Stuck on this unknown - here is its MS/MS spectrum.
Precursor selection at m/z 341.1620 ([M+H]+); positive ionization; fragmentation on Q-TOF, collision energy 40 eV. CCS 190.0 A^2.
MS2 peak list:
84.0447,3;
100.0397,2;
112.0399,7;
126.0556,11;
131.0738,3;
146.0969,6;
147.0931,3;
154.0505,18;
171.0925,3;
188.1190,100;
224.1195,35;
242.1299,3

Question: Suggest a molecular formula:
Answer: C18H20N4O3
Question: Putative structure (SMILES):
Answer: Cc1cc(C)cc(-c2cc(NC(=O)CCN3C(=O)CCC3=O)[nH]n2)c1
